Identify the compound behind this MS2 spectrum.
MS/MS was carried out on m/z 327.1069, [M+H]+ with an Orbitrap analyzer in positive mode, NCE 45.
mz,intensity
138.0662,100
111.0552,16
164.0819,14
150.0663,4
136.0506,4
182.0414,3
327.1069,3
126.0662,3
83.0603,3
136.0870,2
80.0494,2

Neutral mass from [M+H]+: 327.1069 - 1.0073 = 326.0996 Da.
Of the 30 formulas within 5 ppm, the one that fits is C14H13F3N4O2 (+1.7 ppm, RDBE 9).
MS2 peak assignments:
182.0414 C9H6F2NO+, loss of C5H8FN3O
164.0819 C8H10N3O+, loss of C6H4F3NO
150.0663 C7H8N3O+, loss of C7H6F3NO
138.0662 C6H8N3O+, loss of C8H6F3NO
136.0506 C6H6N3O+, loss of C8H8F3NO
111.0552 C5H7N2O+, loss of C9H7F3N2O
Portions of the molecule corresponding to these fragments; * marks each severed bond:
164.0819 *C1CN(c2nccn(C)c2=O)C1
111.0552 *c1nccn(C)c1=O
The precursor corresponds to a C14H13F3N4O2 species with structure Cn1ccnc(N2CC(Oc3ccnc(C(F)(F)F)c3)C2)c1=O.
